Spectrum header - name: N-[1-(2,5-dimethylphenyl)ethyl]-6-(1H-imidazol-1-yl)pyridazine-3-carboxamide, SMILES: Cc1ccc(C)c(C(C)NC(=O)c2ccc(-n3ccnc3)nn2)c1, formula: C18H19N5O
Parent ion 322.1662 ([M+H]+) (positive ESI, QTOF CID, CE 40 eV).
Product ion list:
190.0730 100 C8H8N5O+
79.0304 27 C4H3N2+
322.1674 14 C18H20N5O+
120.0564 6 C6H6N3+
69.0465 5 C3H5N2+
133.1020 5 C10H13+
147.0672 4 C7H7N4+
148.1133 3 C10H14N+
130.0411 2 C7H4N3+
Collision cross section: 195.2
